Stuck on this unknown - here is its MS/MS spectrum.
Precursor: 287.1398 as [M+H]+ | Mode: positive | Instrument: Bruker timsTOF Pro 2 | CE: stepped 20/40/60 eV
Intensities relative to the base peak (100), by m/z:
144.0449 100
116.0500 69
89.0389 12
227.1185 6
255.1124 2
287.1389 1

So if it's [M+H]+, the molecule itself is 287.1398 - 1.0073 = 286.1325 Da.
formula_candidates=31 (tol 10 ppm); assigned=C16H18N2O3; error=+2.7 ppm; rdbe=9
Diagnostic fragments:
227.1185 C14H15N2O+, loss of C2H4O2
144.0449 C9H6NO+, loss of C7H13NO2
116.0500 C8H6N+, loss of C8H13NO3
Fragment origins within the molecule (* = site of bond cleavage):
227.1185 *C1(NC(=O)c2cccc3cc[nH]c23)CCCC1
144.0449 *C(=O)c1cccc2cc[nH]c12
116.0500 *c1cccc2cc[nH]c12
Verdict: COC(=O)C1(NC(=O)c2cccc3cc[nH]c23)CCCC1 (formula C16H18N2O3).
